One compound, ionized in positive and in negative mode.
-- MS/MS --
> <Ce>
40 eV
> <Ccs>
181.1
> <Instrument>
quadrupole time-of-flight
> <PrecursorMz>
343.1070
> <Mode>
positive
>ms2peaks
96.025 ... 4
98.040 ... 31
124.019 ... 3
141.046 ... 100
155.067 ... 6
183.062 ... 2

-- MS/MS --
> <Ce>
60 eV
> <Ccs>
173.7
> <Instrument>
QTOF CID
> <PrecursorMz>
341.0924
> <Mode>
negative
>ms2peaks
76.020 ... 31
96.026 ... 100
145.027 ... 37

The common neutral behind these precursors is 342.0997 from 343.1070 as [M+H]+, 342.0997 from 341.0924 as [M-H]-.
- Candidate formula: C16H14F4N2O2
- Which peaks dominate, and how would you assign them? from the [M+H]+ precursor, 155.067 C9H9F2+; 141.046 C6H6FN2O+; 124.019 C6H3FNO+; 98.040 C5H5FN+; 96.025 C5H3FN+
- Output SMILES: CC(CO)(NC(=O)c1cncc(F)c1)c1cccc(C(F)(F)F)c1
